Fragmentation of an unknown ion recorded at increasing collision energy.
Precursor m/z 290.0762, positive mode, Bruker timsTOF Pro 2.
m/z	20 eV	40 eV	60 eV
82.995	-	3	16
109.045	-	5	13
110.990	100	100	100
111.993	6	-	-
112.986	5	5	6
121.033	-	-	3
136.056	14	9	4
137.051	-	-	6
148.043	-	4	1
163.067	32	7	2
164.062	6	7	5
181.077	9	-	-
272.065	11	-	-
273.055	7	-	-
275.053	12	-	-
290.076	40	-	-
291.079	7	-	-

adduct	[M+H]+
fragments	275.053 C13H10FN3OS+; 272.065 C14H11FN3S+; 136.056 C8H7FN+; 109.045 C7H6F+; 82.995 C4H3S+
formula	C14H12FN3OS
name	4-fluoro-2-methyl-N-{[5-(thiophen-2-yl)-1,2,4-oxadiazol-3-yl]methyl}aniline
smiles	Cc1cc(F)ccc1NCc1noc(-c2cccs2)n1
